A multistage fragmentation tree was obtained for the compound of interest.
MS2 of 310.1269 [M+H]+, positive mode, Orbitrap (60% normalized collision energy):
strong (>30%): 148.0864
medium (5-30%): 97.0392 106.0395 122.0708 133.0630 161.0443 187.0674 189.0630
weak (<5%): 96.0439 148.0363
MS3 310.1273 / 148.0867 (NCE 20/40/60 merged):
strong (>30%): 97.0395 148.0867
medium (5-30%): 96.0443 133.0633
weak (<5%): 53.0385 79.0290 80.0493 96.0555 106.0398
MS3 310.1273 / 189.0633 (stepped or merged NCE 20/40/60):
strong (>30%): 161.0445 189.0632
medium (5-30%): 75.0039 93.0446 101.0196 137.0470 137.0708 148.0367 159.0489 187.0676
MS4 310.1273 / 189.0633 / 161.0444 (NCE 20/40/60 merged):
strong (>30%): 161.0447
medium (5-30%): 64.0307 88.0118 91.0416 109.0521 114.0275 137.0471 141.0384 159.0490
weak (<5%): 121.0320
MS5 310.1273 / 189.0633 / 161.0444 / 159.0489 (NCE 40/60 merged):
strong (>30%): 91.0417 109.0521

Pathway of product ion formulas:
C14H15F3N5+, minus C6H5F3N2 gives C8H10N3+
C14H15F3N5+, minus C6H7N3 gives C8H8F3N2+, minus CH2N gives C7H6F3N+
What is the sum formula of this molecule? C14H14F3N5. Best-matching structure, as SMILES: FC(F)(F)c1cc(N2CCN(c3ncccn3)CC2)ccn1.
